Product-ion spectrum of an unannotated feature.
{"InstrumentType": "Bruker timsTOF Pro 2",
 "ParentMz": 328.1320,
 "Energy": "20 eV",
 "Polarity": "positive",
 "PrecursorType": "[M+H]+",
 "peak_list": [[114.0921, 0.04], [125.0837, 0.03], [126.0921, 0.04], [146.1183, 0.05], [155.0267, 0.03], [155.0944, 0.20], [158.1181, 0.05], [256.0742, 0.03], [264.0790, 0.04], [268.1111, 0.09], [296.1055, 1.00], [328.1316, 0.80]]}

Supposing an [M+H]+ ion, M works out to 328.1320 - 1.0073 = 327.1247 Da.
Of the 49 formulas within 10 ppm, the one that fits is C16H22ClNO4 (+3.0 ppm, RDBE 6).
Annotated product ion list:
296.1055 C15H19ClNO3+, loss of methanol (CH4O)
268.1111 C14H19ClNO2+, loss of C2H4O2
158.1181 C8H16NO2+, loss of C8H7ClO2
155.0944 C8H13NO2+, loss of C8H10ClO2
146.1183 C7H16NO2+, loss of C9H7ClO2
Q: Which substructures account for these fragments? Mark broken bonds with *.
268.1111 *CC1CC(*)CN1C(=O)COc1ccc(Cl)c(C)c1
146.1183 *N1CC(OC)CC1COC
This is 2-(4-chloro-3-methylphenoxy)-1-[(2S,4R)-4-methoxy-2-(methoxymethyl)pyrrolidin-1-yl]ethan-1-one (C16H22ClNO4): c1cc(Cl)c(C)cc1OCC(=O)N1CC(OC)CC1COC
FYI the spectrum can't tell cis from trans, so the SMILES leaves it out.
